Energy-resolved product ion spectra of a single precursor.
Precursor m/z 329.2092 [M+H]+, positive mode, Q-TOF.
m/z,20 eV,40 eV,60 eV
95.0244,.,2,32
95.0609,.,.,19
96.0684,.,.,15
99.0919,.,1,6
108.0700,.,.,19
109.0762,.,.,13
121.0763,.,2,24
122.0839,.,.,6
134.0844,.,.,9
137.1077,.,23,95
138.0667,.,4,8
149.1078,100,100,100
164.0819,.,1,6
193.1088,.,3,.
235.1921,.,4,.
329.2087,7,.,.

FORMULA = C17H24N6O
SMILES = Cc1nc2n(c1CN1CCN(C(=O)c3cc[nH]n3)CC1)CCCC2
